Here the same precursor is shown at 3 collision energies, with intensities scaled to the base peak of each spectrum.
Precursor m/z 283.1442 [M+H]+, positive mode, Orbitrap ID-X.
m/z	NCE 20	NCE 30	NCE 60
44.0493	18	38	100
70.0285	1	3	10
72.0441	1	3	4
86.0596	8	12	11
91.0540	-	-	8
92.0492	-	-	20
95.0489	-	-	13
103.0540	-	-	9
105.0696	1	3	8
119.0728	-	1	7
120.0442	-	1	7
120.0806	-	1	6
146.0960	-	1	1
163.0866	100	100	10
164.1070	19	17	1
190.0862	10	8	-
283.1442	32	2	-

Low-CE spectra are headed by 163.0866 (C9H11N2O+); high-CE spectra are headed by 44.0493 (C2H6N+).
FRAGMENTS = 190.0862 C11H12NO2+; 164.1070 C10H14NO+; 163.0866 C9H11N2O+; 92.0492 C6H6N+; 86.0596 C4H8NO+; 44.0493 C2H6N+
FORMULA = C17H18N2O2
SMILES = O=C(Nc1ccccc1)N1CCOCC1c1ccccc1
